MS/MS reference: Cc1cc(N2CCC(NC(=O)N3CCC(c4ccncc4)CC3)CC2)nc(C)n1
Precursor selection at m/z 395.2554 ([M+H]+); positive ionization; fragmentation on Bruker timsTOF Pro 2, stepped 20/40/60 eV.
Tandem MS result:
{"mz": [136.0873,190.1345,233.1401,395.2560], "intensity": [11.6,15.7,100.0,50.2], "label": ["C7H10N3+","C11H16N3+","C12H17N4O+","C22H31N6O+"]}
